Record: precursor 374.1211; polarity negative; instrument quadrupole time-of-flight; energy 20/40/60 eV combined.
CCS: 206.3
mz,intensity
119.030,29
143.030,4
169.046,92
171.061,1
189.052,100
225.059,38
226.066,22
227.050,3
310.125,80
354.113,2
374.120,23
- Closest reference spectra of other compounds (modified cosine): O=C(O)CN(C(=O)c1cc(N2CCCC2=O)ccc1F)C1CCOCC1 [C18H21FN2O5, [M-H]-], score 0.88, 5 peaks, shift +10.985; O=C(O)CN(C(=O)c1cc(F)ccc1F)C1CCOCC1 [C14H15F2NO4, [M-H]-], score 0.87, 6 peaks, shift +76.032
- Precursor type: [M-H]-
- Formula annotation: C20H19F2NO4
- Formula, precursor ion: C20H18F2NO4-
- Predicted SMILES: c1cc(F)ccc1-c1ccc(C(=O)N(CC(=O)O)C2CCOCC2)c(F)c1
